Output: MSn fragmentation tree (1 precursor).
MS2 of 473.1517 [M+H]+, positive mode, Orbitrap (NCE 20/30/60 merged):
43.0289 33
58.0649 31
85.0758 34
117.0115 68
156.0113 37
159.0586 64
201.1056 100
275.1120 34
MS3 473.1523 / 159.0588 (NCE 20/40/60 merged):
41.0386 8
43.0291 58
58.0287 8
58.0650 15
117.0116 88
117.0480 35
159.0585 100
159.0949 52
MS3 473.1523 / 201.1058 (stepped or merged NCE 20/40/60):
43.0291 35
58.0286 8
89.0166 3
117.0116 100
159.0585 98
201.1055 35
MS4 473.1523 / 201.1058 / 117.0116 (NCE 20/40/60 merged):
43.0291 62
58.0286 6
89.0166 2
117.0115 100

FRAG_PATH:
C19H29N4O6S2+, minus C13H18N2O5S gives C6H11N2OS+
C19H29N4O6S2+, minus C10H12N2O5S gives C9H17N2OS+, minus C6H12 gives C3H5N2OS+
FORMULA: C19H28N4O6S2
CLASS: Organoheterocyclic compounds > Lactams > Beta lactams
SMILES: CC(=O)OCC1=C(C(=O)O)N2C(=O)C(NC(=O)CSC(=NC(C)C)NC(C)C)C2SC1
NAME: Cefathiamidine
